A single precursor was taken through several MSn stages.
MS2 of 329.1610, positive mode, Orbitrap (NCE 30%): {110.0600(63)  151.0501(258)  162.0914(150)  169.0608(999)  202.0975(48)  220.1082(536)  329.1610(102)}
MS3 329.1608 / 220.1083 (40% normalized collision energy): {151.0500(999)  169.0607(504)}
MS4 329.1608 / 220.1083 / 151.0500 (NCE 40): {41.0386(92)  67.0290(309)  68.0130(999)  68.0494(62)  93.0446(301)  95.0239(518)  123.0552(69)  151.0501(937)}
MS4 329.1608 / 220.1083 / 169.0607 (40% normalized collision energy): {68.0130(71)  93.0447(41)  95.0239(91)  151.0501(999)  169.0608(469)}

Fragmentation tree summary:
C17H21N4O3+, minus C6H7NO gives C11H14N3O2+, minus C4H7N gives C7H7N2O2+
Adduct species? [M+H]+. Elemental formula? C17H20N4O3. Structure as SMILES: Cc1cccc(OC2CCN(C(=O)c3cc4n(n3)CCCO4)C2)n1.
